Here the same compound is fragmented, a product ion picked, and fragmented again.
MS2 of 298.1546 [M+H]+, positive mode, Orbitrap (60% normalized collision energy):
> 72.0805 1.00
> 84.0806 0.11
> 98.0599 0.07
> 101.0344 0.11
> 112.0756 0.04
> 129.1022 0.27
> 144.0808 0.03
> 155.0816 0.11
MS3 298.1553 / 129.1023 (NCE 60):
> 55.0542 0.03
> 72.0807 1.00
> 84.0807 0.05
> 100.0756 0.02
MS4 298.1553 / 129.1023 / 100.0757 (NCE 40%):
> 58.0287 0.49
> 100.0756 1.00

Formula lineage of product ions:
C17H20N3O2+, minus C11H7NO gives C6H13N2O+, minus CH3N gives C5H10NO+
FORMULA: C17H19N3O2
SMILES: C(=O)(CNC(=O)Nc1ccc2ccccc2c1)N1CCCC1
